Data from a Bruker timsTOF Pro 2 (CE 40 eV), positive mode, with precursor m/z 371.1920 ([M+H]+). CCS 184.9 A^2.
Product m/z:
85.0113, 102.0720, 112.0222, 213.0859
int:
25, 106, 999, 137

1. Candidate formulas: C16H34O5S2 (-0.1 ppm), C17H27FN4O2S (+2.3 ppm), C18H28FN2O3P (+6.9 ppm), C14H29Cl2FN6 (+8.8 ppm); 63 CHNOPSFCl formulas within 10 ppm
2. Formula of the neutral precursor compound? C17H27FN4O2S
3. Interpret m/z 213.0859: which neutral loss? C7H14N2O2
4. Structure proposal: Cc1ncsc1CN1CC(F)CC1CN(C)CC(=O)N1CCOCC1
